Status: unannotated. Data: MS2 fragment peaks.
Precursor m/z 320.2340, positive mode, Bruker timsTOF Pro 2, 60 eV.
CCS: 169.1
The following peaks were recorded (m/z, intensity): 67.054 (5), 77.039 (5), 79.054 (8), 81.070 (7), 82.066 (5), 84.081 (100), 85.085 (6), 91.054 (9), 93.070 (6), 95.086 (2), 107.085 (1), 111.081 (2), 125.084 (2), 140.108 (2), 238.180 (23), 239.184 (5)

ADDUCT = [M+H]+
FORMULA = C18H29N3O2
SMILES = Cc1nccn1CC1CCCN1C(=O)CCCC1CCOCC1
